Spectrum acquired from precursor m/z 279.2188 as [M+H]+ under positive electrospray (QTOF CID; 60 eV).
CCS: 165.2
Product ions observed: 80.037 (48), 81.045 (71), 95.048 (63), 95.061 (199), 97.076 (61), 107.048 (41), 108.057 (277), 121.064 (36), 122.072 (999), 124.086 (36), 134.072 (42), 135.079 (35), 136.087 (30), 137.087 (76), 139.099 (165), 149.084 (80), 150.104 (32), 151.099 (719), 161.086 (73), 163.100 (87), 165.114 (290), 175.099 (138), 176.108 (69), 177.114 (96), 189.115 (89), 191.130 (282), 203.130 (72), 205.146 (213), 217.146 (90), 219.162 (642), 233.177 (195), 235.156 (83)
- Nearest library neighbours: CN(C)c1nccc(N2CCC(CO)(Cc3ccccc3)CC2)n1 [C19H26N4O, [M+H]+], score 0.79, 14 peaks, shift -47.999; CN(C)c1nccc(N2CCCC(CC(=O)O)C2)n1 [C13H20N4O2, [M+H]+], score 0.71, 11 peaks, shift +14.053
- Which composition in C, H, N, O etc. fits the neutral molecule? C15H26N4O
- Formula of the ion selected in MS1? C15H27N4O+
- Product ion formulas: 219.162 C12H19N4+, 151.099 C7H11N4+, 122.072 C6H8N3+
- Moieties: alcohol, piperidine, pyrimidine
- Predicted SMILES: CC(C)C1(CO)CCCN(c2ccnc(N(C)C)n2)C1
